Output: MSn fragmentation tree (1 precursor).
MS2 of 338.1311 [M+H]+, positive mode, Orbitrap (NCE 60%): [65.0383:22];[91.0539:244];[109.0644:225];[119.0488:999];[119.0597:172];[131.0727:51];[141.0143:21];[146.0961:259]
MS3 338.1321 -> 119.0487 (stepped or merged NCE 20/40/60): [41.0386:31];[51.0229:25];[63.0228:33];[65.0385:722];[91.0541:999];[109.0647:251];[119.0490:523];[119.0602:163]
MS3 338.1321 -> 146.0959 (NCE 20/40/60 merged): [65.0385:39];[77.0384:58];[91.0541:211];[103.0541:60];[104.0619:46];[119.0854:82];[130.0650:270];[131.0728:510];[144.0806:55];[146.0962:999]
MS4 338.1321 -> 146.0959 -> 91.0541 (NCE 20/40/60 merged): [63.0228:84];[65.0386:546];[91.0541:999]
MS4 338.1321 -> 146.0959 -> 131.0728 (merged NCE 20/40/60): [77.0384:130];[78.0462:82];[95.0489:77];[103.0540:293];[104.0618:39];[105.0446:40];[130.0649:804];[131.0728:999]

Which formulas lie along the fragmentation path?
C19H20N3OS+ -(C11H13N3S)-> C8H7O+
Elemental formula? C19H19N3OS. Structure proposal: Cc1cccc(C(=O)Nc2nnc(-c3c(C)cc(C)cc3C)s2)c1.
